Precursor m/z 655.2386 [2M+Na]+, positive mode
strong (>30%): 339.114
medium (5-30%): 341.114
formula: C17H20N2O2S
instrument: Bruker timsTOF Pro 2
collision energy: 20/40/60 eV combined
ccs: 243.7
